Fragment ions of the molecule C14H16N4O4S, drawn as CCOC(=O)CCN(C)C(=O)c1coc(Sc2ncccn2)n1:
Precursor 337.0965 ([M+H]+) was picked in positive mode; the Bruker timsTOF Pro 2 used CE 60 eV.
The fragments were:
71.9910 (rel. 0.04)  73.0288 (rel. 0.04)  79.0297 (rel. 0.93)  84.9862 (rel. 0.04)  92.0371 (rel. 0.07)  95.9905 (rel. 0.14)  98.0060 (rel. 0.08)  106.0403 (rel. 0.40)  113.0173 (rel. 0.04)  123.0014 (rel. 1.00)  134.0356 (rel. 0.05)  146.0351 (rel. 0.04)  150.0125 (rel. 0.29)  162.0304 (rel. 0.07)  178.0075 (rel. 0.15)  206.0028 (rel. 0.07)
Collision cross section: 175.2
